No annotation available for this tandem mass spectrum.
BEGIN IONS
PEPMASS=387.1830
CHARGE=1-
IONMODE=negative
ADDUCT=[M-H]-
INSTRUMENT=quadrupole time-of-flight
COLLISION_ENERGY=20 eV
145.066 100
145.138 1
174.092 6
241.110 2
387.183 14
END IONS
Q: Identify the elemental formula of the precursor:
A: C23H23N4O2-
Q: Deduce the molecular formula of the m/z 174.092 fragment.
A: C11H12NO-
Q: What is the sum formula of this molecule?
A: C23H24N4O2
Q: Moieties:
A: phenol, urea, benzene ring, pyrazole
Q: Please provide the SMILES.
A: CC(NC(=O)N1CC=C(c2ccc(O)cc2)CC1)c1ccccc1-n1cccn1
